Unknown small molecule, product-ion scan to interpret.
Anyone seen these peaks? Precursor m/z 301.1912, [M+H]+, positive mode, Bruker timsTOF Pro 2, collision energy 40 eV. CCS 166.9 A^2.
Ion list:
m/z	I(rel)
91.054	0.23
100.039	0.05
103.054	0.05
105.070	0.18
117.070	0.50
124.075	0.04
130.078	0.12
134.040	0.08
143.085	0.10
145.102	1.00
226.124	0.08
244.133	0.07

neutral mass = 300.1838
precursor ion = C18H25N2O2+
fragments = 145.102 C11H13+, 117.070 C9H9+, 91.054 C7H7+
formula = C18H24N2O2
rdbe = 8
groups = amide, lactam, benzene ring, pyrrolidine
smiles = c1cccc(C2(C)CCCN2C(=O)C2CC(=O)NC2(C)C)c1
